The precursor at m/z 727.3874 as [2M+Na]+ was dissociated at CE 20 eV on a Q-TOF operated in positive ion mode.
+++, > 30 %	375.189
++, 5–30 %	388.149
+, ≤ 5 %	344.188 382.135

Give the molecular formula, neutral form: C18H28N2O5
